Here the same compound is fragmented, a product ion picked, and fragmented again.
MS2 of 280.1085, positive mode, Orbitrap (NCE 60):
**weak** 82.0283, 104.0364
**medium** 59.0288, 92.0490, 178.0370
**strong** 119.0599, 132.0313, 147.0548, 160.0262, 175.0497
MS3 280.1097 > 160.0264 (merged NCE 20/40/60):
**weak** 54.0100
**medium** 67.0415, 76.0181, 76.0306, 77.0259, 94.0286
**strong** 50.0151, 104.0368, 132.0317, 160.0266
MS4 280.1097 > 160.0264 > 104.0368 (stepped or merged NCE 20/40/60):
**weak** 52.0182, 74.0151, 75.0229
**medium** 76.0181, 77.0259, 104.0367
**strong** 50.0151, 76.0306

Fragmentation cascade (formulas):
C13H15FN3O3+ -(C5H11FNO)-> C8H4N2O2+ -(C2O2)-> C6H4N2+
Selected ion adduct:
[M+H]+
Anyone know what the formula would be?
C13H14FN3O3
Please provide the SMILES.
C(=O)(c1cnn2c(OC)cccc12)N1CC(F)(CO)C1
